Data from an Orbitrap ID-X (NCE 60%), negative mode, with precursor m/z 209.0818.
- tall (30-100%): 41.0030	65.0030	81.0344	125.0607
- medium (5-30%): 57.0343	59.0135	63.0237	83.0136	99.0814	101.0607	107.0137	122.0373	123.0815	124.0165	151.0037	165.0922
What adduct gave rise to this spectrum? [M-H]-
Determine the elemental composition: C11H14O4
Class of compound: Organooxygen compounds / Carbonyl compounds
Putative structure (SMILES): CC(C)CC(=O)c1c(O)cc(O)cc1O
Can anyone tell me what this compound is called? phlorisovalerophenone
